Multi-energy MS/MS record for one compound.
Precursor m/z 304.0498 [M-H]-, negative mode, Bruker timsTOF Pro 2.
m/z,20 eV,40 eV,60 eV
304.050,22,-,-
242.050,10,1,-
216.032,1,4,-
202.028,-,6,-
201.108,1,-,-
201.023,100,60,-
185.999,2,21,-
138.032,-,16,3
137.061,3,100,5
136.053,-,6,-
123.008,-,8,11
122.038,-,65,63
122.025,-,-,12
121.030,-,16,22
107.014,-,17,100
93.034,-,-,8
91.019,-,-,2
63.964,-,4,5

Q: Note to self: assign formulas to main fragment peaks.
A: 242.050 C10H12NO4S-; 201.023 C8H9O4S-; 185.999 C7H6O4S-; 137.061 C8H9O2-; 122.038 C7H6O2-; 121.030 C7H5O2-
Q: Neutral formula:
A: C11H15NO7S
Q: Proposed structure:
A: COc1ccc(S(=O)(=O)NC(CO)C(=O)O)cc1OC
Q: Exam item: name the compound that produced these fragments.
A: 2-(3,4-dimethoxybenzenesulfonamido)-3-hydroxypropanoic acid
